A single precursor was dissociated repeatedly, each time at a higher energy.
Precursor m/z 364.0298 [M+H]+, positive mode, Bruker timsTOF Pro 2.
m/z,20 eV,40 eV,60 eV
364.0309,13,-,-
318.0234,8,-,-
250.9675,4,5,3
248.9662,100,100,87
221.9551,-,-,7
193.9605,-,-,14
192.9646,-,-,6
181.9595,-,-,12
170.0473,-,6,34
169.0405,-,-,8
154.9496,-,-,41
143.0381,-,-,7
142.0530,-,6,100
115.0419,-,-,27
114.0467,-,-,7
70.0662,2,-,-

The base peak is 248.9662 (C10H6BrN2O+) when the collision energy is low and 142.0530 (C9H6N2+) when it is high.
Fragments	248.9662 C10H6BrN2O+; 170.0473 C10H6N2O+; 154.9496 C6H4Br+; 142.0530 C9H6N2+
Formula	C15H14BrN3O3
Smiles	C1CCN(C(=O)c2cnn(-c3cccc(Br)c3)c2)C1C(=O)O
